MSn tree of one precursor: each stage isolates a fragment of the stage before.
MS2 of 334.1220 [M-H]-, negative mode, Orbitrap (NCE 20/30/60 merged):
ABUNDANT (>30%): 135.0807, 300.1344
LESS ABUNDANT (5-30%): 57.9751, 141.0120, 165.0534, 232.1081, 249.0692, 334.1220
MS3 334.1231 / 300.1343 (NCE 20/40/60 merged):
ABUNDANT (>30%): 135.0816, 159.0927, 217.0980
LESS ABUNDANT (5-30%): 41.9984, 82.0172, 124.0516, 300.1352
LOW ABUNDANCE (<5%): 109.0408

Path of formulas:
C16H20N3O3S-, minus H2S gives C16H18N3O3-
{"formula": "C16H21N3O3S", "smiles": "O(CC(=O)NNC(=S)NC(=O)C1CC1)c1ccc(C(C)C)cc1"}
